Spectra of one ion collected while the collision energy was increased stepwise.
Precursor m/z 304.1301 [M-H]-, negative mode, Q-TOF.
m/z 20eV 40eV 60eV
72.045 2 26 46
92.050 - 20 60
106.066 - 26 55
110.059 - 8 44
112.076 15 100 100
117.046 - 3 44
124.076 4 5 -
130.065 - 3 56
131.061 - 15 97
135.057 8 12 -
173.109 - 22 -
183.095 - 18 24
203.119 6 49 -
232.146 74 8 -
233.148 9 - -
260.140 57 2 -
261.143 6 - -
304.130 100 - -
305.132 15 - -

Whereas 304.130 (C15H18N3O4-) is the most intense fragment under gentle conditions, 112.076 (C6H10NO-) prevails under harsh ones.
From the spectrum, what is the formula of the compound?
C15H19N3O4
Structure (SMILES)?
CNC(=O)C1CCC(C(=O)O)N(C(=O)c2ncccc2C)C1
